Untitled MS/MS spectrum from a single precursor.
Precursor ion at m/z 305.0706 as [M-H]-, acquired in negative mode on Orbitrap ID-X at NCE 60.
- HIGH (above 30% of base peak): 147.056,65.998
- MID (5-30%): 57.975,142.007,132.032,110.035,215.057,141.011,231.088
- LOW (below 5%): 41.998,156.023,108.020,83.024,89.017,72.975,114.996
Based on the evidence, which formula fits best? C13H14N4O3S
Structure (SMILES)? COc1cccc(NC(=O)CSc2nc(=O)cc(N)[nH]2)c1
